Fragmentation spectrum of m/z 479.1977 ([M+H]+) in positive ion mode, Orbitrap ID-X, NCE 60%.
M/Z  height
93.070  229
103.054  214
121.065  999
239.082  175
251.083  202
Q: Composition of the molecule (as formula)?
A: C30H26N2O4
Q: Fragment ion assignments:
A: 121.065 C8H9O+; 103.054 C8H7+; 93.070 C7H9+
Q: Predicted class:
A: Benzenoids > Anthracenes > Anthraquinones
Q: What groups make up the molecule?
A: ketone, phenol, aniline nitrogen, benzene ring
Q: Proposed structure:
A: O=C1c2ccccc2C(=O)c2c(NCCc3ccc(O)cc3)ccc(NCCc3ccc(O)cc3)c21
